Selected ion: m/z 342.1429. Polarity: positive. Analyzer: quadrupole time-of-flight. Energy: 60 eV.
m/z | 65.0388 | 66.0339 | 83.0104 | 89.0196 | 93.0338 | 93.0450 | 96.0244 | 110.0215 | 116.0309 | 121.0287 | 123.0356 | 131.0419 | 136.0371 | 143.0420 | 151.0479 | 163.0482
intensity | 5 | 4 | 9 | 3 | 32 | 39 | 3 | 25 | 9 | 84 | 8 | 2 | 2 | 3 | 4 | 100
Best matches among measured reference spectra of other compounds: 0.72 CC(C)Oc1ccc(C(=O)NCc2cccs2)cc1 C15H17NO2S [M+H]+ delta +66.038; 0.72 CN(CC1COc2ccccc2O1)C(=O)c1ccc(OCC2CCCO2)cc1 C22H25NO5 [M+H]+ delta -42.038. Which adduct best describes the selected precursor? [M+H]+. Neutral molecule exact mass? 341.1351. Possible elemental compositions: C16H18F3N3O2 (+1.5 ppm), C13H25ClFN3O2S (+4.7 ppm), C10H20F5N3O4 (-5.2 ppm), C14H26ClFNO3P (+9.8 ppm); 57 CHNOPSFCl formulas within 10 ppm. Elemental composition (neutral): C16H18F3N3O2. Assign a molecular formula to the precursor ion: C16H19F3N3O2+. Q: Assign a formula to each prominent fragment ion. 163.0482 C6H6F3N2+; 121.0287 C7H5O2+; 93.0450 C5H5N2+. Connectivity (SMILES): CC(C)Oc1ccc(C(=O)NCc2cnn(CC(F)(F)F)c2)cc1.
